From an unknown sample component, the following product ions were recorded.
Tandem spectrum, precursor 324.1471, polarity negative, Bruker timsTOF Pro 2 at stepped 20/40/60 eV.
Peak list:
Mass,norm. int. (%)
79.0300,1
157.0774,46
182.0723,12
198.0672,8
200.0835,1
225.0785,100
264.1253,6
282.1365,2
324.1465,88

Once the [M-H]- adduct is accounted for, M = 324.1471 + 1.0073 = 325.1544 Da.
Candidates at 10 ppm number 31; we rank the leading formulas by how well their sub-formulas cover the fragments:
C17H19N5O2 +1.5 ppm, 100%
C9H23N7O4S +3.5 ppm, 100%
C15H18F3N5 +9.1 ppm, 97%
Result: C17H19N5O2 (+1.5 ppm, RDBE 11). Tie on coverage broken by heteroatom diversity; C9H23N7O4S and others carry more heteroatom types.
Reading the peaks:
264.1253 C15H14N5-, loss of C2H4O2
225.0785 C12H9N4O-, loss of C5H9NO
157.0774 C10H9N2-, loss of C7H9N3O2
Structural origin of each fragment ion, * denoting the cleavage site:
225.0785 *c1noc(-c2[nH]nc(-c3ccccc3)c2C)n1
157.0774 *c1[nH]nc(-c2ccccc2)c1C
In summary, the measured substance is CC(=O)NC(C)(C)c1noc(-c2[nH]nc(-c3ccccc3)c2C)n1, of composition C17H19N5O2.
